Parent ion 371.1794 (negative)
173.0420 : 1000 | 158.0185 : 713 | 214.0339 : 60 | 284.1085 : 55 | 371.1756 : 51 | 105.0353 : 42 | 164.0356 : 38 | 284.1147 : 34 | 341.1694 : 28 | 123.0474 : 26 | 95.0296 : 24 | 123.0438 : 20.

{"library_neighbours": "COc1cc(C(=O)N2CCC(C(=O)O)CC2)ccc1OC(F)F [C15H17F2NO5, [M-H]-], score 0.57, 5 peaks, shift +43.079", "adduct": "[M-H]-", "neutral_mass": "372.1861", "formula": "C18H26F2N2O4", "fragments": "214.0339 C9H6F2NO3-; 173.0420 C8H7F2O2-; 164.0356 C8H6NO3-; 158.0185 C7H4F2O2-", "smiles": "COc1cc(C(=O)NCC(C(C)C)N2CCOCC2)ccc1OC(F)F", "instrument": "Bruker timsTOF Pro 2", "collision_energy": "40 eV", "ccs": "192.1"}
